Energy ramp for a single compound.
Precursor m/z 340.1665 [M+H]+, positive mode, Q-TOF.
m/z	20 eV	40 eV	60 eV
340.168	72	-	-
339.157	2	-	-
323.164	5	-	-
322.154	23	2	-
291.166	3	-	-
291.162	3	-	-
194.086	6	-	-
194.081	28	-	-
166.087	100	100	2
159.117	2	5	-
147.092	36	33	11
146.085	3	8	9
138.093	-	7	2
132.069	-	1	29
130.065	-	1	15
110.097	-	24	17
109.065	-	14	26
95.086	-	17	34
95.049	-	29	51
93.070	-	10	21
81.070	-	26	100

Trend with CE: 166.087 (C9H12NO2+) dominant early, 81.070 (C6H9+) dominant late.
Question: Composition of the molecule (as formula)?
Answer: C19H21N3O3
Question: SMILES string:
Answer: Cc1cc2cc(NC(=O)CN3C(=O)C4CCCCC4C3=O)ccc2[nH]1
